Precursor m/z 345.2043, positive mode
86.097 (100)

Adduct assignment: [M+H]+
Proposed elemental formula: C17H24N6O2
Which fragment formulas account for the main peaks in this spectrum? 86.097 C5H12N+
SMILES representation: CCN(CC)Cc1nc(C2(NC(=O)c3cnccn3)CCCC2)no1
MS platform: Bruker timsTOF Pro 2
CE: stepped 20/40/60 eV
CCS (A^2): 183.7
